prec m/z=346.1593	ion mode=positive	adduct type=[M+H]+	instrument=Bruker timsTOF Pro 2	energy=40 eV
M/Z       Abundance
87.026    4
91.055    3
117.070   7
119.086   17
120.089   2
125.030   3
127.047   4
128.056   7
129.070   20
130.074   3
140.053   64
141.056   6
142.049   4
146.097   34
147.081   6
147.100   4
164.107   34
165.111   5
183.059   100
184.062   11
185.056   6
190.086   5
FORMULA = C18H23N3O2S
GROUPS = alcohol, urea, benzene ring, thiazole
SMILES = N1(C(=O)NCCc2ncc(CC)s2)CCc2ccccc2C1CO
